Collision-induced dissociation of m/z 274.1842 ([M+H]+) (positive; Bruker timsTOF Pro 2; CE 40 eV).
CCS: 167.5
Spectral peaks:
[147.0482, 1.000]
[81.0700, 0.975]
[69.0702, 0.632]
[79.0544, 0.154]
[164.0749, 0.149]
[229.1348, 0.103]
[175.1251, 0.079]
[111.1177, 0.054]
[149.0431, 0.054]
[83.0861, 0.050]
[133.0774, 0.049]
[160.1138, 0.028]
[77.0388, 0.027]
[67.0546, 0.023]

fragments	147.0482 C6H11O2S+; 81.0700 C6H9+; 69.0702 C5H9+
formula	C14H27NO2S
rdbe	2
smiles	CC1CCC(NCC2CCS(=O)(=O)CC2)CC1C
